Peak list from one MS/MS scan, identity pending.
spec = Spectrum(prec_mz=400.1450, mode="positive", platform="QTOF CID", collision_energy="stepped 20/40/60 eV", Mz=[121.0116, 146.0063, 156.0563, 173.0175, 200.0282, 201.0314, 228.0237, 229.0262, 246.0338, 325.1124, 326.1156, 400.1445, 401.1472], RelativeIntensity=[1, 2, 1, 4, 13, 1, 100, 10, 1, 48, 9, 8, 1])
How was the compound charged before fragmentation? [M+H]+. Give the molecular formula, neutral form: C19H21N5O3S. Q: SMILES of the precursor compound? CNC(=O)OCC1CCCCN1C(=O)c1cnn2c(-c3cccs3)ccnc12.
